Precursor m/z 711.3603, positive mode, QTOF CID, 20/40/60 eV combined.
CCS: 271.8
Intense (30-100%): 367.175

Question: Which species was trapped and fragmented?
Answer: [2M+Na]+
Question: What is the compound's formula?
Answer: C18H24N4O3
